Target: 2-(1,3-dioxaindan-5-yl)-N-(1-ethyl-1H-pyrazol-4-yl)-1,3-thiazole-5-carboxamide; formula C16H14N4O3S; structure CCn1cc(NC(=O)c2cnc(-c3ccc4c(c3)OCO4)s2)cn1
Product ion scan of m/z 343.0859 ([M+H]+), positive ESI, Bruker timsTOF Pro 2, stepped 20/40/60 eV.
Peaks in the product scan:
mass                Relative intensity
---------------------------------------
104.0497            4
110.0352            2
110.0714            3
121.0109            3
121.0288            2
138.0666            3
146.0240            10
147.0320            36
148.0237            30
174.0014            2
175.0082            2
176.0168            11
204.0118            71
206.0242            23
232.0067            24
343.0865            100
Ion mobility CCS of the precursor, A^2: 190.2
